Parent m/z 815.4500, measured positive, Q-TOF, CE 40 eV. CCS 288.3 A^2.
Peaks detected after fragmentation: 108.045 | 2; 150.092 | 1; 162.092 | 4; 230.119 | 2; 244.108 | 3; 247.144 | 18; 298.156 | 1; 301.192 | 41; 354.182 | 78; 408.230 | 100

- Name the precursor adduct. [2M+H]+
- Neutral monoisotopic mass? 407.2209
- Formula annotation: C24H29N3O3
- Candidate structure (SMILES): O=C(NCc1ccc(OCC2CC2)nc1)c1cccc(NC(=O)C2CCCCC2)c1
